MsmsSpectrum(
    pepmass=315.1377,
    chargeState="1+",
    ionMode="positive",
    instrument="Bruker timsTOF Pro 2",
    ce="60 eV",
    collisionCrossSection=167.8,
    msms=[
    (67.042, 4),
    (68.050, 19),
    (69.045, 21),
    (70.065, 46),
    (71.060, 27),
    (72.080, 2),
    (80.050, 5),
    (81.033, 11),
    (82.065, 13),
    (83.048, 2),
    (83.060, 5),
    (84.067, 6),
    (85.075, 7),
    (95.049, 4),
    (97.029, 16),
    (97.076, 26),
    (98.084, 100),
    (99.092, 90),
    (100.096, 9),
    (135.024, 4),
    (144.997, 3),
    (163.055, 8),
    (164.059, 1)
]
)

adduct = [M+H]+
precursor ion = C14H23N2O4S+
formula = C14H22N2O4S
smiles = Cc1ccc(S(=O)(=O)N2CCCN(C(=O)C(C)C)CC2)o1
